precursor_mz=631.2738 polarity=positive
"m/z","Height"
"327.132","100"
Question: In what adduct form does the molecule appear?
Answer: [2M+Na]+
Question: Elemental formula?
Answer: C16H20N2O4
Question: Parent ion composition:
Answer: C32H40N4NaO8+
Question: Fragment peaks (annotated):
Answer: 327.132 C16H20N2NaO4+
Question: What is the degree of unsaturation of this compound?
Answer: 8
Question: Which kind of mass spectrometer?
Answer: Bruker timsTOF Pro 2
Question: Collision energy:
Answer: 40 eV
Question: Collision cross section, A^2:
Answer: 232.4
